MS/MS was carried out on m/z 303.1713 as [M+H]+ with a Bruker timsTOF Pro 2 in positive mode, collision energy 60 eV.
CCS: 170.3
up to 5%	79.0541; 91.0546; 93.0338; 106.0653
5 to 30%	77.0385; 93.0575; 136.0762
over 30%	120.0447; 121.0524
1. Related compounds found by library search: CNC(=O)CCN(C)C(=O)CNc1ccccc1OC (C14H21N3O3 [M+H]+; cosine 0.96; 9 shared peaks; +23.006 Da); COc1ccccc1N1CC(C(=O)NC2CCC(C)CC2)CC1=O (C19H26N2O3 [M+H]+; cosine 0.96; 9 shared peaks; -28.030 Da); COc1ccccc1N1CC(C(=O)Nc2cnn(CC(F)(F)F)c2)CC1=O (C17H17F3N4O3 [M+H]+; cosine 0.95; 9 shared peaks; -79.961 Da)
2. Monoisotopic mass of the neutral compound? 302.1630
3. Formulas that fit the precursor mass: C15H27O4P (-2.2 ppm), C17H22N2O3 (+3.2 ppm), C14H26ClF3O (+5.3 ppm), C17H22F4 (-5.8 ppm), C11H23N6O2P (+6.7 ppm); 22 CHNOPSFCl formulas within 10 ppm
4. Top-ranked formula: C17H22N2O3
5. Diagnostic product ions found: 77.0385 = phenyl
6. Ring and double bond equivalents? 8
7. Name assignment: N-cyclopropyl-1-(2-methoxyphenyl)-N-methyl-6-oxopiperidine-3-carboxamide
8. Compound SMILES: COc1ccccc1N1CC(C(=O)N(C)C2CC2)CCC1=O
